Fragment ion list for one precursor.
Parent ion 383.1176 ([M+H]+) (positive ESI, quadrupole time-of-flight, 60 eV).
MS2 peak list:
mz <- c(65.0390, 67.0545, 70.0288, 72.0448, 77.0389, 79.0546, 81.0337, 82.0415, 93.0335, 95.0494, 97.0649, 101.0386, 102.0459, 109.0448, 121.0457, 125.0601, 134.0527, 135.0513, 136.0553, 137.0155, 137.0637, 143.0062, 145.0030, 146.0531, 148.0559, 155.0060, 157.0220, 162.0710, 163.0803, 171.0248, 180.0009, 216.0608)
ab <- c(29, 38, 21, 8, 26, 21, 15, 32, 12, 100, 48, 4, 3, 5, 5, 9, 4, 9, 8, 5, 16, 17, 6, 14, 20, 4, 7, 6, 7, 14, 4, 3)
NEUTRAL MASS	382.1096
DIAGNOSTIC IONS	77.0389 = phenyl
FORMULA	C18H20ClFN2O4
GROUPS	methoxy; urea; benzene ring; morpholine; furan; aryl fluoride; aryl chloride
SMILES	COCC(NC(=O)N1CCOC(c2ccc(F)c(Cl)c2)C1)c1ccco1
